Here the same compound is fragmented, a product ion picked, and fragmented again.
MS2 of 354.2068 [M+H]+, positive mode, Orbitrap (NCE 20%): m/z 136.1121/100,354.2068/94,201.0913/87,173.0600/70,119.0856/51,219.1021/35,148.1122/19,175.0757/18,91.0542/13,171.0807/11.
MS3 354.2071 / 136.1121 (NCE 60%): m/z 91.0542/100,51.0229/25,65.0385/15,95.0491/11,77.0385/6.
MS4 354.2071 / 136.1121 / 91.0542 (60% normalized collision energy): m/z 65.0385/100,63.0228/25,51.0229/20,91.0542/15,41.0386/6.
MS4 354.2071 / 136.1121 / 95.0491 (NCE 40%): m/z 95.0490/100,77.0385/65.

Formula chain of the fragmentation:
C22H28NO3+, minus C13H14O3 gives C9H14N+, minus C2H7N gives C7H7+
FORMULA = C22H27NO3
SMILES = CC(CNCC1(c2ccc3c(c2)OCO3)CCOCC1)c1ccccc1
